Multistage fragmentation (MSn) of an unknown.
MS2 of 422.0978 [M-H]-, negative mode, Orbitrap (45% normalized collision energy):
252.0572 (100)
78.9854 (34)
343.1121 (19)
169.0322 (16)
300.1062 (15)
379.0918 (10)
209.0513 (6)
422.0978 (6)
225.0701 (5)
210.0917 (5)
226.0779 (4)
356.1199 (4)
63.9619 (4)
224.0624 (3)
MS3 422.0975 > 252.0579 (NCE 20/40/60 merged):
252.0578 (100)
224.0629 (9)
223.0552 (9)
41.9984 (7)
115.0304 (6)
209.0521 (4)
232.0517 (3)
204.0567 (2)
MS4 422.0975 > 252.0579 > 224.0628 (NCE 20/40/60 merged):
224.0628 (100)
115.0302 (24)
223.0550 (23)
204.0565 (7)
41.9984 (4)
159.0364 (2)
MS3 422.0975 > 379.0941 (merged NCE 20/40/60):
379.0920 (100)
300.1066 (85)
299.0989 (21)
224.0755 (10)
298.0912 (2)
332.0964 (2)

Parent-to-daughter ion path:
C22H17FN3O3S- -(C8H10O2S)-> C14H7FN3O- -(CO)-> C13H7FN3-
C22H17FN3O3S- -(CHNO)-> C21H16FN2O2S-
1. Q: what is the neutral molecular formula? C22H18FN3O3S
2. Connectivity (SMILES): c1cc(NC(=O)c2cc(S(C)(=O)=O)ccc2C)ccc1-c1nc2c(F)cccc2[nH]1
3. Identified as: N-[4-(4-fluoro-1H-1,3-benzodiazol-2-yl)phenyl]-5-methanesulfonyl-2-methylbenzamide
